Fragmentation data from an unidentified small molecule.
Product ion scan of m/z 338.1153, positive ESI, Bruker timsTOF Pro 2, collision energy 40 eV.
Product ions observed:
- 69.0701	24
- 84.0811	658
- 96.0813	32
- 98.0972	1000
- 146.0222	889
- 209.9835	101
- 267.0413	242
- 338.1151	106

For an [M+H]+ ion, the uncharged species has mass 338.1153 - 1.0073 = 337.1080 Da.
Accurate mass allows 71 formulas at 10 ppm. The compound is C13H18F3N3O2S (+2.5 ppm, 5 rings plus double bonds).
Top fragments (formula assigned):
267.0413 C9H10F3N2O2S+, loss of pyrrolidine (C4H9N)
209.9835 C6H3F3NO2S+, loss of C7H16N2
146.0222 C6H3F3N+, loss of C7H16N2O2S
98.0972 C6H12N+, loss of C7H7F3N2O2S
84.0811 C5H10N+, loss of C8H9F3N2O2S
Fragment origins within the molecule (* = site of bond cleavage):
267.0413 *CCN(C)S(=O)(=O)c1ccc(C(F)(F)F)nc1
209.9835 *S(=O)(=O)c1ccc(C(F)(F)F)nc1
146.0222 *c1ccc(C(F)(F)F)nc1
98.0972 *CCN1CCCC1
Result: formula C13H18F3N3O2S, SMILES S(=O)(=O)(c1ccc(C(F)(F)F)nc1)N(C)CCN1CCCC1
